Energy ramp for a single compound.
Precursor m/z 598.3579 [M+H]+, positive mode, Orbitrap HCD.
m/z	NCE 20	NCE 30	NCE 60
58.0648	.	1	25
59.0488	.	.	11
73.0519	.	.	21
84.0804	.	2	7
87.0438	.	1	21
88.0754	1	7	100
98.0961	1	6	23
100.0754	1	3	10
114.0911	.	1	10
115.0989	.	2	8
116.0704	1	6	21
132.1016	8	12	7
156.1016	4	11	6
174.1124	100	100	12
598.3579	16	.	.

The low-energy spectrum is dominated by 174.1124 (C8H16NO3+), the high-energy spectrum by 88.0754 (C4H10NO+).
formula	C31H51NO10
smiles	CCC1OC(=O)CC(O)C(C)C(OC2OC(C)C(O)C(N(C)C)C2O)C(CC=O)CC(C)C(=O)C=CC(C)=CC1CO
name	Mycaminosyltylonolide
